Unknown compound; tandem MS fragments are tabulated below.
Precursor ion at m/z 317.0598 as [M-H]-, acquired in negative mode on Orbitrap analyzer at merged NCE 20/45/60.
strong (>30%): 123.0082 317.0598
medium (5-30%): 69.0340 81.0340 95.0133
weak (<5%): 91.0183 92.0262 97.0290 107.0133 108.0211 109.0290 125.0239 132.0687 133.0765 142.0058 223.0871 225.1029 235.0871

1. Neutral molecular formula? C15H14N2O4S
2. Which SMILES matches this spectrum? c12c(cccc1S(=O)(=O)Nc1cnc3c(c1)CCC3)OCO2
